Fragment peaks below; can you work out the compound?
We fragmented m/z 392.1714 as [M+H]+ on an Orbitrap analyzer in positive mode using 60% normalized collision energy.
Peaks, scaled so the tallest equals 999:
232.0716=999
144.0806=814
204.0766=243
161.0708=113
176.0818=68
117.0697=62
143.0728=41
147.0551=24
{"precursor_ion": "C21H22N5O3+", "fragments": "232.0716 C11H10N3O3+; 204.0766 C10H10N3O2+; 144.0806 C10H10N+", "formula": "C21H21N5O3", "rdbe": "14", "groups": "amide, benzene ring, pyridine, indole, pyrimidine", "smiles": "c12ccccc1c(CCNC(=O)c1cc(C)nc3c1c(=O)n(C)c(=O)n3C)c[nH]2", "name": "N-[2-(1H-INDOL-3-YL)ETHYL]-1,3,7-TRIMETHYL-2,4-DIOXO-1H,2H,3H,4H-PYRIDO[2,3-D]PYRIMIDINE-5-CARBOXAMIDE"}
